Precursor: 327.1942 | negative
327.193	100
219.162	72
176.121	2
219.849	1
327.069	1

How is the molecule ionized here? [M-H]-. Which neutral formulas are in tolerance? C9H26ClFN10 (+0.1 ppm), C17H24N6O (+1.0 ppm), C22H26F2 (+3.7 ppm), C13H30ClFN4O2 (-8.1 ppm); 25 CHNOPSFCl formulas within 10 ppm. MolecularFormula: C17H24N6O. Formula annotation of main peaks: 219.162 C12H19N4-. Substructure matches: amide; pyrrolidine; pyrazole. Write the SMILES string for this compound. CC(C)c1n[nH]c(C2CN(C(=O)Cn3cccn3)CC2C2CC2)n1. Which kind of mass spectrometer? Bruker timsTOF Pro 2. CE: 20 eV. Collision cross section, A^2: 194.8.
